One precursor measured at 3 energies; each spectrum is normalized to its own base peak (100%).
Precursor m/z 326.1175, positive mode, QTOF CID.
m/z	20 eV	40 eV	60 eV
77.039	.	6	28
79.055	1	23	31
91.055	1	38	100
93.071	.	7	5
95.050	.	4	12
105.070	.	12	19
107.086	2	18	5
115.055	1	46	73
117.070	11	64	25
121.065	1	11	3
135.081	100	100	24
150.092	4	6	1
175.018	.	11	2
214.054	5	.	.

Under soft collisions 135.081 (C9H11O+) leads; under hard collisions 91.055 (C7H7+) leads.
Which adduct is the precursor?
[M+H]+
Empirical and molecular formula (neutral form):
C14H19N3O4S
Best-matching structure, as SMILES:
Cc1cc(CNS(=O)(=O)N2CCCC2c2ccc(C)o2)on1
